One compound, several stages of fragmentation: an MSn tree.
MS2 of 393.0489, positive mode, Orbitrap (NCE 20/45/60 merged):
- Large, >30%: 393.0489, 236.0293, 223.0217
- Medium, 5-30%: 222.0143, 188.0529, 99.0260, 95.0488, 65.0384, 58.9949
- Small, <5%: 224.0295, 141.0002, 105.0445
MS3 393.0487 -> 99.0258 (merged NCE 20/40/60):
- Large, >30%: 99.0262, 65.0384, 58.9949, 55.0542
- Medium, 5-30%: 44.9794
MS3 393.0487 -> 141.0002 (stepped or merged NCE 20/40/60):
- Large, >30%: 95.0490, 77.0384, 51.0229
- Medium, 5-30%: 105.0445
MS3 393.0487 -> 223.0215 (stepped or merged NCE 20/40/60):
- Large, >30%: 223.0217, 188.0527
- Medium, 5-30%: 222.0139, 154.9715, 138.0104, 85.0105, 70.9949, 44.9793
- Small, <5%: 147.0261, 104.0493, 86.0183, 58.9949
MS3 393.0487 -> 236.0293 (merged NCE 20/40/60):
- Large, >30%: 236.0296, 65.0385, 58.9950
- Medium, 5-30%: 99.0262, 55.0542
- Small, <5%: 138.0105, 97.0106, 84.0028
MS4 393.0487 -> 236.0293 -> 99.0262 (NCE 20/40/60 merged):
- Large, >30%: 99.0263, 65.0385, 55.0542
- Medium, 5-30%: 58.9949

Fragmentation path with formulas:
C18H18ClN2O2S2+ -(C13H11ClN2O2S)-> C5H7S+
C18H18ClN2O2S2+ -(C12H13ClN2S)-> C6H5O2S+
C18H18ClN2O2S2+ -(C6H7NO2S)-> C12H11ClNS+ -(C7H4ClN)-> C5H7S+
{"adduct": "[M+H]+", "formula": "C18H17ClN2O2S2", "smiles": "Cc1nc(-c2ccc(Cl)cc2)sc1CCNS(=O)(=O)c1ccccc1"}
